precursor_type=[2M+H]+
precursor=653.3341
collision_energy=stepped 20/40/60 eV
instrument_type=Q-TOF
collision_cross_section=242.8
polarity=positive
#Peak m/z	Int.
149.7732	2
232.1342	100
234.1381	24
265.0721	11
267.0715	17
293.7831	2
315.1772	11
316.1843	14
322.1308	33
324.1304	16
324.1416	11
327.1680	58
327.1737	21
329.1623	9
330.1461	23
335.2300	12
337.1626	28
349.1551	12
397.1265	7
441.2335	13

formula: C19H22N2O3
fragments: 232.1342 C14H18NO2+
groups: amide, methoxy, benzene ring, pyridine, pyrrolidine
smiles: COC1CC(COc2cccnc2)N(C(=O)Cc2ccccc2)C1
